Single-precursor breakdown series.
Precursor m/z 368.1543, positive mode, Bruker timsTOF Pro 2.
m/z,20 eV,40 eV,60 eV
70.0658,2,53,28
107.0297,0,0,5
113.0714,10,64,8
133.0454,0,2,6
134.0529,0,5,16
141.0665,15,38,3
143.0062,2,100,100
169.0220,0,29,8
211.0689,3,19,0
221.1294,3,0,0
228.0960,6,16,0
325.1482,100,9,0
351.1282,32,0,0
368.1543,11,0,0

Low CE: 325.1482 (C17H23ClFN2O+) most intense. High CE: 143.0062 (C7H5ClF+) most intense.
Adduct: [M+H]+
Formula: C18H23ClFN3O2
Smiles: NC(=O)N1CCCC1C(=O)NCC1(c2cccc(Cl)c2F)CCCC1
